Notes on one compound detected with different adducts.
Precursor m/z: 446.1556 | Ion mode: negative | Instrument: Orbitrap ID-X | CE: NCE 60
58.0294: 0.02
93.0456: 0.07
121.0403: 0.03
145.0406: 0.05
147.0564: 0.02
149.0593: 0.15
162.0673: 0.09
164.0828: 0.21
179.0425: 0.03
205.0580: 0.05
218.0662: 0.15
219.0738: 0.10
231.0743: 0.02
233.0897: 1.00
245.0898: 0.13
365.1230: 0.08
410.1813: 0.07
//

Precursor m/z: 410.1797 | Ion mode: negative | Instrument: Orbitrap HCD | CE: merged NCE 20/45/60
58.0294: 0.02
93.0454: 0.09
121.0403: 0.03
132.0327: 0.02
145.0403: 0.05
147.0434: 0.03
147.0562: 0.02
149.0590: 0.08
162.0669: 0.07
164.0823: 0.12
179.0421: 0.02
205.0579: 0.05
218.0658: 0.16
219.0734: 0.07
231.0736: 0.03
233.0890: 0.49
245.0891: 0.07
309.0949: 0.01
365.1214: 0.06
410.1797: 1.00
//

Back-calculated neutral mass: 411.1862 from 446.1556 as [M+Cl]-; 411.1870 from 410.1797 as [M-H]-.
Formula	C22H23F2N5O
Fragments	from the [M-H]- precursor, 233.0890 C13H11F2N2-; 218.0658 C12H8F2N2-; 164.0823 C8H10N3O-; 149.0590 C7H7N3O-; 93.0454 C5H5N2-
Smiles	c1cc(F)c(F)cc1-c1cnc(C2CCN(c3ncccc3C(=O)N(C)C)CC2)[nH]1
